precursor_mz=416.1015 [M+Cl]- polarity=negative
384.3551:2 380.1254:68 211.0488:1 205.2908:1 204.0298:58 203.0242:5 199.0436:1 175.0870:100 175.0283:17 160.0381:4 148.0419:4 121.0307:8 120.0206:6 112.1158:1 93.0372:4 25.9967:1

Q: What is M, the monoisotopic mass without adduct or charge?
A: 381.1325
Q: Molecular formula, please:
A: C20H19N3O5
Q: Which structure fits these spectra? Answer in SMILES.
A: O=C(CNC(=O)c1ccc2c(c1)OCO2)Nc1cccc(N2CCCC2=O)c1
Q: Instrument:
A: Bruker timsTOF Pro 2
Q: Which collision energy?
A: 40 eV
Q: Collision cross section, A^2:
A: 257.7
